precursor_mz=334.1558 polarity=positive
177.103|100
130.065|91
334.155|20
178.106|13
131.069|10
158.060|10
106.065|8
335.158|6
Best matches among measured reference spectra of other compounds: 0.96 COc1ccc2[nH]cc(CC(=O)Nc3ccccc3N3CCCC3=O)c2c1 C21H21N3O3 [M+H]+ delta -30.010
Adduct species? [M+H]+
Candidate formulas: C20H19N3O2 (+2.4 ppm), C12H23N5O4S (+4.3 ppm), C12H24ClN7S (-5.2 ppm), C15H19F4N3O (+6.3 ppm), C14H24ClN3O4 (+9.0 ppm); 49 CHNOPSFCl formulas within 10 ppm
Which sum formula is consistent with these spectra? C20H19N3O2
Assign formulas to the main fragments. 177.103 C10H13N2O+, 158.060 C10H8NO+, 130.065 C9H8N+
Propose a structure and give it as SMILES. O=C(Cc1c[nH]c2ccccc12)NC1CCN(c2ccccc2)C1=O
Identify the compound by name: 2-(1H-indol-3-yl)-N-(2-oxo-1-phenylpyrrolidin-3-yl)acetamide
Which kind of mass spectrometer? Bruker timsTOF Pro 2
CE: 20 eV
Collision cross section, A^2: 181.4
